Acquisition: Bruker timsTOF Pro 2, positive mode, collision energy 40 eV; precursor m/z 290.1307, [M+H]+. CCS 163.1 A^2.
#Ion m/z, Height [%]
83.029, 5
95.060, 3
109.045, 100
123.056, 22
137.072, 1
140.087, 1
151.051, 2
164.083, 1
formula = C15H16FN3O2
precursor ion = C15H17FN3O2+
fragments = 123.056 C6H7N2O+; 109.045 C7H6F+
diagnostic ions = 109.045 = fluorobenzyl
smiles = Cc1nc(C(=O)N(C)Cc2ccccc2F)c(=O)[nH]c1C
name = N-[(2-fluorophenyl)methyl]-N,5,6-trimethyl-3-oxo-3,4-dihydropyrazine-2-carboxamide
